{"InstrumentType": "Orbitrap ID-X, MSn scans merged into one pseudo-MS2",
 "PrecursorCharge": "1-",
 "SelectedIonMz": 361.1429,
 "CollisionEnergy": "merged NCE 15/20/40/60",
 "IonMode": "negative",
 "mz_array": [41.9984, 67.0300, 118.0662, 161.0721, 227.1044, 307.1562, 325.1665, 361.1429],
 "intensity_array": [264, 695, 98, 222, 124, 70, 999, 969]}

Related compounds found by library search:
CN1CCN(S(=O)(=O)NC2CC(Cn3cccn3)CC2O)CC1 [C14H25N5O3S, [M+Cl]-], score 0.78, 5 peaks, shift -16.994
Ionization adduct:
[M+Cl]-
Formulas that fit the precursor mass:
C13H22F4N4O (+1.6 ppm), C17H26O6 (+1.7 ppm), C18H22N4O2 (-2.4 ppm), C10H24ClFN8O (-3.3 ppm); 17 CHNOPSFCl formulas within 5 ppm
Formula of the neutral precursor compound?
C18H22N4O2
Annotate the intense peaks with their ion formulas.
325.1665 C18H21N4O2-; 67.0300 C3H3N2-; 41.9984 CNO-
Peaks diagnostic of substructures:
41.9984 = cyanate
Predicted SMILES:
O=C(NC1CC(Cn2cccn2)CC1O)c1ccnc2c1CCC2
